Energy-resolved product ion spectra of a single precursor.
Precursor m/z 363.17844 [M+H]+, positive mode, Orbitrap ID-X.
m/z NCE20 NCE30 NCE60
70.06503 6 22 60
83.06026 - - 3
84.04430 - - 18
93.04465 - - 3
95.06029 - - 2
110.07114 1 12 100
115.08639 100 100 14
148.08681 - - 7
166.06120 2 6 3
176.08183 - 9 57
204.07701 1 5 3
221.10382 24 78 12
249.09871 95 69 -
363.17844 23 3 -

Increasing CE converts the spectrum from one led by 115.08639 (C5H11N2O+) to one led by 110.07114 (C5H8N3+).
1. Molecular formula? C16H22N6O4
2. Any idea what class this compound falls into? Organic acids and derivatives > Carboxylic acids and derivatives > Amino acids, peptides, and analogues
3. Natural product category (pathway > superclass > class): Amino acids and Peptides; Small peptides
4. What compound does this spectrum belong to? protirelin
5. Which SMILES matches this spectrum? NC(=O)C1CCCN1C(=O)C(Cc1cnc[nH]1)NC(=O)C1CCC(=O)N1
